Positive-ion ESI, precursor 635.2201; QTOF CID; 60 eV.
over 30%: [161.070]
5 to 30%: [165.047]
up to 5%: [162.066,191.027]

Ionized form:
[2M+Na]+
Formula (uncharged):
C14H18N4O2S
Can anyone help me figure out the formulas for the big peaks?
165.047 C6H10N2NaS+, 161.070 C7H10N2NaO+
Functional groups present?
methoxy; urea; pyridine; thiazole
Which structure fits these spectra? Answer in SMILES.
CCc1nc(CNC(=O)Nc2nc(C)ccc2OC)cs1
